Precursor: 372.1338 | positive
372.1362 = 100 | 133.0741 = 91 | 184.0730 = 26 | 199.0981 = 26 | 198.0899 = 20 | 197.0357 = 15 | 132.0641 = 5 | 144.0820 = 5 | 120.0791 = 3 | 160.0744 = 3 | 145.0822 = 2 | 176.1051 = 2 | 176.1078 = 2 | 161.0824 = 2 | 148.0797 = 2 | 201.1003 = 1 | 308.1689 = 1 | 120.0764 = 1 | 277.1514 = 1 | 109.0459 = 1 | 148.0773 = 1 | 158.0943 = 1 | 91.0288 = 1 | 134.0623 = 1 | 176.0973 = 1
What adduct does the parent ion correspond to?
[M+Na]+
Uncharged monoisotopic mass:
349.1460
Predicted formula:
C17H23N3O3S
Calc. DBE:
8
Suggested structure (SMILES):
COc1ccc(C)c2c1N(S(=O)(=O)c1cn(C(C)C)cn1)CCC2
Instrument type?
Bruker timsTOF Pro 2
Which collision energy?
stepped 20/40/60 eV
CCS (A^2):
184.6
